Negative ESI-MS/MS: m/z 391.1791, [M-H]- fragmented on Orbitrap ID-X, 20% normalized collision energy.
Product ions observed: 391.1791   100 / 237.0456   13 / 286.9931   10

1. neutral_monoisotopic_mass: 392.1848
2. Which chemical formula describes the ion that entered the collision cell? C22H23N4O3-
3. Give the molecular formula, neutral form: C22H24N4O3
4. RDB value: 13
5. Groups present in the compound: amide, methoxy, benzene ring, pyridine, piperidine
6. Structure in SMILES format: COc1cccc(C(=O)NCC(=O)N2CCC(c3c[nH]c4ncccc34)CC2)c1
